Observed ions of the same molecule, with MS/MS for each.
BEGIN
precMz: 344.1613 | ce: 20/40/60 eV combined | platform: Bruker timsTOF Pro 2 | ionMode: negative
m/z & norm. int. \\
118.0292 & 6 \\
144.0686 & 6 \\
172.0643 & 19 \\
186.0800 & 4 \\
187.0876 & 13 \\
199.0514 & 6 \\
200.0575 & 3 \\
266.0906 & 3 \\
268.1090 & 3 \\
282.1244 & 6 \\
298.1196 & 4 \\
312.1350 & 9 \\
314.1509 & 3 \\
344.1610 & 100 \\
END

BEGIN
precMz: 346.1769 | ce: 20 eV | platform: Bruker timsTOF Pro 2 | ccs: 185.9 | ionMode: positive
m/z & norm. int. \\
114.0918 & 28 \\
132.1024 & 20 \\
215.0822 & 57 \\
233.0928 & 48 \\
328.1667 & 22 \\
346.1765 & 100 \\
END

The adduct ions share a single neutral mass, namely 345.1686 from 344.1613 as [M-H]-, 345.1696 from 346.1769 as [M+H]+.
FORMULA: C18H23N3O4
FRAGMENTS: from the [M+H]+ precursor, 328.1667 C18H22N3O3+, 215.0822 C12H11N2O2+, 132.1024 C6H14NO2+, 114.0918 C6H12NO+
SMILES: COc1cccc(-c2nc(C(=O)N3CC(OC)CC3CO)c(C)[nH]2)c1
